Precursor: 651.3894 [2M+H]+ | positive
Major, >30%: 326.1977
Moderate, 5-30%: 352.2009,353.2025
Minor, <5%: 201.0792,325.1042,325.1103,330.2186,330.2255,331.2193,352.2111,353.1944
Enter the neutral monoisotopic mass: 325.1903
Which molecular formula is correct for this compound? C18H23N5O
Assign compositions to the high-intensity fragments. 326.1977 C18H24N5O+
What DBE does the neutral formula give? 10
Proposed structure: O=C(NCc1cccc(-n2cncn2)c1)NCC(C1CC1)C1CC1
Instrument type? Bruker timsTOF Pro 2
Energy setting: 20 eV
Collision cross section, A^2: 253.8
